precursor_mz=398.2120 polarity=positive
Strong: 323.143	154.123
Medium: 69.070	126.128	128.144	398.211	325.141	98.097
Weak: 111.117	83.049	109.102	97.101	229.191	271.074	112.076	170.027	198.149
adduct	[M+H]+
neutral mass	397.2035
formula	C19H31N3O4S
precursor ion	C19H32N3O4S+
fragments	323.143 C16H23N2O3S+; 154.123 C9H16NO+; 128.144 C8H18N+; 126.128 C8H16N+; 69.070 C5H9+
groups	alcohol, sulfonamide, urea, benzene ring, piperidine
smiles	CCC1CCC(C)N(C(=O)NCc2ccccc2S(=O)(=O)N(C)CCO)C1
instrument	Bruker timsTOF Pro 2
collision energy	20/40/60 eV combined
ccs	193.1
